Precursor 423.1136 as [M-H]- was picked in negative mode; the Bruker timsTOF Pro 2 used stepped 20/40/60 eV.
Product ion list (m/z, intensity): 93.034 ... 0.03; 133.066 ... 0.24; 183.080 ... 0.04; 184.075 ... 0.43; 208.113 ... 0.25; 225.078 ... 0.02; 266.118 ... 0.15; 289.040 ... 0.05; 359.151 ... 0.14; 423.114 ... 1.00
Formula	C21H20N4O4S
Smiles	c1ccnc(NS(=O)(=O)c2ccc(NC(=O)COc3ccc4c(c3)CCC4)cc2)n1
Name	2-(2,3-dihydro-1H-inden-5-yloxy)-N-{4-[(pyrimidin-2-yl)sulfamoyl]phenyl}acetamide
